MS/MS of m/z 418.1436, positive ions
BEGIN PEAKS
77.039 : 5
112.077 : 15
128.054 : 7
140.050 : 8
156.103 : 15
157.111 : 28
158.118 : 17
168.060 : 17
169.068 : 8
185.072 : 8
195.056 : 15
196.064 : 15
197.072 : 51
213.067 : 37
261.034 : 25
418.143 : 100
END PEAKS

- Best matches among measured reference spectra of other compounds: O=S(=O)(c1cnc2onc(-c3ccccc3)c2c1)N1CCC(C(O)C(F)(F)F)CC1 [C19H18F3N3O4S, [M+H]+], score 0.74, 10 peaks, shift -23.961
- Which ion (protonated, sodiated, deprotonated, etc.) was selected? [M+H]+
- Composition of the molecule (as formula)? C20H23N3O5S
- Which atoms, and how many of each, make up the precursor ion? C20H24N3O5S+
- Any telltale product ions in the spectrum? 77.039 = phenyl
- Canonical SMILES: C(COC)N(C1CCOC1C)S(=O)(=O)c1cnc2onc(-c3ccccc3)c2c1
- Name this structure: N-(2-methoxyethyl)-N-(2-methyloxolan-3-yl)-3-phenyl-[1,2]oxazolo[5,4-b]pyridine-5-sulfonamide
- Instrument: Bruker timsTOF Pro 2
- Collision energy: stepped 20/40/60 eV
- CCS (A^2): 192.1
